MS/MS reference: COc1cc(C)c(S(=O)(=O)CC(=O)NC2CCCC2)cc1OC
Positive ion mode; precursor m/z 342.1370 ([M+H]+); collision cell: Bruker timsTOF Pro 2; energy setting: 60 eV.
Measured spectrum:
109.0655 100 C7H9O+
91.0549 74 C7H7+
137.0606 72 C8H9O2+
107.0502 31 C7H7O+
94.0418 27 C6H6O+
81.0701 27
131.0865 24
152.0841 22 C9H12O2+
79.0547 21
77.0390 15 C6H5+
121.0292 11
150.0681 10 C9H10O2+
